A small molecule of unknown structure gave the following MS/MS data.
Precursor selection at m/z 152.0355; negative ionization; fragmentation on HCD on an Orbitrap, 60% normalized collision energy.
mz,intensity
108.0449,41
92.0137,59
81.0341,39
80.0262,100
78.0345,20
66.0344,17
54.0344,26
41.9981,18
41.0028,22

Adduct [M-H]- -> M = 152.0355 + 1.0073 = 153.0428 Da
There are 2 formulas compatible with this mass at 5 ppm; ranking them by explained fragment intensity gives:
C7H7NO3 +1.2 ppm, 100%
C5H9F2NS +2.6 ppm, 13%
The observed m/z 92.0137 matches C5H2NO-, which is contained in C7H7NO3 and absent from C5H9F2NS.
Record: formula C7H7NO3; mass accuracy +1.2 ppm; RDBE 5; chosen by fragment support.
Given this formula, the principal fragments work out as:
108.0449 C6H6NO-, loss of carbon dioxide (CO2)
92.0137 C5H2NO-, loss of C2H4O2
78.0345 C5H4N-, loss of C2H2O3
66.0344 C4H4N-, loss of C3H2O3
41.9981 CNO-, loss of C6H6O2; cyanate
Which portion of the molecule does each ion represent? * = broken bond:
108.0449 *c1cccc(=O)n1C
92.0137 *c1cccc(=O)n1*
Best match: 1-Methyl-6-oxo-1,6-dihydropyridine-2-carboxylic acid (C7H7NO3), SMILES Cn1c(C(=O)O)cccc1=O
Exact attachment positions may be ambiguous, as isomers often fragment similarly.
